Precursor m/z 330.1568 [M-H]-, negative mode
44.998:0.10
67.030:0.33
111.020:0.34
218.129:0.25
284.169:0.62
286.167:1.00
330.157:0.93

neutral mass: 331.1644
formula: C16H21N5O3
fragments: 286.167 C15H20N5O-, 218.129 C12H16N3O-, 111.020 C4H3N2O2-, 67.030 C3H3N2-, 44.998 CHO2-
groups: carboxylic acid; amide; piperidine; pyrazole
smiles: CCCc1cc(C(=O)N2CCC(n3cc(C(=O)O)cn3)CC2)n[nH]1
instrument: Orbitrap ID-X
collision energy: NCE 20%
